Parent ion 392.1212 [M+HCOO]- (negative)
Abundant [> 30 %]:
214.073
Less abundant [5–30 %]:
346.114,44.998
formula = C15H17N5O5
precursor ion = C16H18N5O7-
rdbe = 10
class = Purine nucleosides
smiles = OCC1OC(n2cnc3c(NCc4ccco4)ncnc32)C(O)C1O
name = Kinetin riboside
instrument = Orbitrap ID-X
collision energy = 20% (normalized)
